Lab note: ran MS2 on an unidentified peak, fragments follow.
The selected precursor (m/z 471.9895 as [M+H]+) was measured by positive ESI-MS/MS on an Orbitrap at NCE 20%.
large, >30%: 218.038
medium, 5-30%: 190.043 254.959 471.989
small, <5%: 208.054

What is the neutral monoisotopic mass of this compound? 470.9823
Assign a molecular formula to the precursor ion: C19H15BrN5OS2+
Single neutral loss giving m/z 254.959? C10H7N3OS
Assigned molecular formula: C19H14BrN5OS2
Present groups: amide; thioether; benzene ring; thiazole; aryl bromide
Annotation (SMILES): O=C(CSc1ncn(-c2ccccc2)n1)Nc1nc(-c2ccc(Br)cc2)cs1
